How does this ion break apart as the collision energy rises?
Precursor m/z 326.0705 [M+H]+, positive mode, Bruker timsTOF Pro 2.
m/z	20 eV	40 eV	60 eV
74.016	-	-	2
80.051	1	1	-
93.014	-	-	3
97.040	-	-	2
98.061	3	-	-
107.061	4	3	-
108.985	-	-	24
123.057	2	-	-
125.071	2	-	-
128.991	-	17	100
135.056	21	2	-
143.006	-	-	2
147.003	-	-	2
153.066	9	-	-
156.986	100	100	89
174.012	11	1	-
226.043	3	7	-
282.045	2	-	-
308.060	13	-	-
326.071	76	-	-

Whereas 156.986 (C7H3ClFO+) is the most intense fragment under gentle conditions, 128.991 (C6H3ClF+) prevails under harsh ones.
- Which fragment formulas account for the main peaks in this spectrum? 308.060 C14H12ClFN3O2+, 174.012 C7H6ClFNO+, 156.986 C7H3ClFO+, 128.991 C6H3ClF+
- What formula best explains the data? C14H13ClFN3O3
- Write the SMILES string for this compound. O=C(NC1COCC1Oc1cn[nH]c1)c1cccc(F)c1Cl
- Which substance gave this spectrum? 2-chloro-3-fluoro-N-[(3S,4S)-4-(1H-pyrazol-4-yloxy)oxolan-3-yl]benzamide
